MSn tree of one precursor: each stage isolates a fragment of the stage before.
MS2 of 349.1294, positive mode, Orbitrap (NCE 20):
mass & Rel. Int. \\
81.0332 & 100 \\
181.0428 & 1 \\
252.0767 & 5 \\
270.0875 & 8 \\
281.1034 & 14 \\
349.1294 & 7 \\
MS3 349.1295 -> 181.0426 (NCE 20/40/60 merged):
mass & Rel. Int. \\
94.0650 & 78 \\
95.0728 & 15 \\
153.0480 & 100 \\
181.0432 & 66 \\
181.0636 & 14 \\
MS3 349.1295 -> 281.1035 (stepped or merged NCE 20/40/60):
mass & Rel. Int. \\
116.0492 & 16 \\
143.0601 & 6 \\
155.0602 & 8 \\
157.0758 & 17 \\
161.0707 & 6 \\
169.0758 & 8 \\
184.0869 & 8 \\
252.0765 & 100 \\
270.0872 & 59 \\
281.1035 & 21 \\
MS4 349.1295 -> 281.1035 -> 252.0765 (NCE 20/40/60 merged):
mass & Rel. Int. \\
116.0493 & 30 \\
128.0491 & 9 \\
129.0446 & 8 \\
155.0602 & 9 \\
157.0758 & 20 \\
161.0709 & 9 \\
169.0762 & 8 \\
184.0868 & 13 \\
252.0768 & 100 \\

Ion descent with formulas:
C19H17N4O3+ -(C4H4O)-> C15H13N4O2+ -(CH3N)-> C14H10N3O2+
1. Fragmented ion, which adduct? [M+H]+
2. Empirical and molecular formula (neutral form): C19H16N4O3
3. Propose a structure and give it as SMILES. Cc1nn(-c2ccccc2)c2[nH]cc(C(=O)NCc3ccco3)c(=O)c12
